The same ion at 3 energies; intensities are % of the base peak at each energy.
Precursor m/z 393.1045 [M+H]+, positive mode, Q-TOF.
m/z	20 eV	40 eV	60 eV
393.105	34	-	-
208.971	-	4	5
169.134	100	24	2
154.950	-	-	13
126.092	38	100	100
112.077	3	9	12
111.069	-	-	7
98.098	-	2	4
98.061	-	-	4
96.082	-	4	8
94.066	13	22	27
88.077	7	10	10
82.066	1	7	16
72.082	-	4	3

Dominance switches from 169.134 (C9H17N2O+) to 126.092 (C7H12NO+) across the collision energy range.
- Determine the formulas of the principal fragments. 169.134 C9H17N2O+, 154.950 C6H4Br+, 126.092 C7H12NO+, 112.077 C6H10NO+, 94.066 C6H8N+, 88.077 C4H10NO+, 82.066 C5H8N+
- MolecularFormula: C16H21BrN6O
- What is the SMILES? C12CCN(C)CC1N(Cc1nnnn1-c1ccccc1Br)CCO2
